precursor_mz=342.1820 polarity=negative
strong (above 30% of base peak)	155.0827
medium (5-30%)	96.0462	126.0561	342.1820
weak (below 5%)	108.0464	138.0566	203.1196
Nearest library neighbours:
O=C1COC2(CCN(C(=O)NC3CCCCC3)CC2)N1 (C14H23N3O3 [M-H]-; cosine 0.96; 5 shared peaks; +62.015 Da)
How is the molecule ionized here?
[M-H]-
Formulas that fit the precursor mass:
C19H25N3O3 (-0.9 ppm), C12H22FN9O2 (+3.6 ppm), C16H32ClF2NS (-5.6 ppm), C11H26FN5O6 (+7.5 ppm), C13H31FN3O2PS (+9.9 ppm); 39 CHNOPSFCl formulas within 10 ppm
What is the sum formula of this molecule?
C19H25N3O3
For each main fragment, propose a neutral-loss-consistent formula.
155.0827 C7H11N2O2-; 126.0561 C6H8NO2-; 96.0462 C5H6NO-
Loss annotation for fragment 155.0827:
C12H13NO
Give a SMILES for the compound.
O=C1COC2(CCN(C(=O)NCC3CC(c4ccccc4)C3)CC2)N1
Instrument:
Bruker timsTOF Pro 2
Energy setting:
20 eV
CCS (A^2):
187.9
